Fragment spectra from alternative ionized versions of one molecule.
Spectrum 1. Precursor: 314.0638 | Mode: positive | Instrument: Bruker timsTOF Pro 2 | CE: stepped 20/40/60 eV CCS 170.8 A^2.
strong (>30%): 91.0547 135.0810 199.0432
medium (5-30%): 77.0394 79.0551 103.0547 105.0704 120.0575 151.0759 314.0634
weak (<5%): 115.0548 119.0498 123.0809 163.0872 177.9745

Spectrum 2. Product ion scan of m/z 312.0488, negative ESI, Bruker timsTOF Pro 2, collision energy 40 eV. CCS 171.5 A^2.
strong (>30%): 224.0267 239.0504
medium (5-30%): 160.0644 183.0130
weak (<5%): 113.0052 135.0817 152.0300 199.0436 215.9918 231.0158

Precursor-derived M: 313.0565 from 314.0638 as [M+H]+, 313.0561 from 312.0488 as [M-H]-.
{"formula": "C12H15N3O3S2", "fragments": "from the [M+H]+ precursor, 199.0432 C9H11O3S+; 135.0810 C9H11O+; 105.0704 C8H9+; 91.0547 C7H7+; 77.0394 C6H5+", "smiles": "COc1cc(C)c(S(=O)(=O)Nc2nnc(C)s2)cc1C"}
